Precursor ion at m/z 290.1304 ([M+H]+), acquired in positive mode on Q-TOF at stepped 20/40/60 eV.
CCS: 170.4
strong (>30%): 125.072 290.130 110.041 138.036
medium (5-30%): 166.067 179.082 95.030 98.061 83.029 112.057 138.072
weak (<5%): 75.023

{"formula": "C15H16FN3O2", "groups": "amide, benzene ring, pyrimidine, aryl fluoride", "smiles": "c1c(F)cccc1NC(=O)CCn1cnc(C)c(C)c1=O", "name": "3-(4,5-dimethyl-6-oxo-1,6-dihydropyrimidin-1-yl)-N-(3-fluorophenyl)propanamide"}
